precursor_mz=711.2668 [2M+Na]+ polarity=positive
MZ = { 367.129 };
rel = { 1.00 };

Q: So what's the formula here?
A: C19H16N6O
Q: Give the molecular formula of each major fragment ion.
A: 367.129 C19H16N6NaO+
Q: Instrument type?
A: Bruker timsTOF Pro 2
Q: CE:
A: stepped 20/40/60 eV
Q: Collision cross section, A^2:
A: 245.3
